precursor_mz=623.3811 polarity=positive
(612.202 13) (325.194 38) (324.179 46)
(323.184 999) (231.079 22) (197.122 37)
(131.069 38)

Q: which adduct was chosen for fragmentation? [2M+Na]+
Which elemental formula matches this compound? C17H24N4O
Which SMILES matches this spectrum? CCc1ccccc1CNC(=O)NCc1ccn(C(C)C)n1
MS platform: Bruker timsTOF Pro 2
CE: 40 eV
Collision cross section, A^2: 241.6
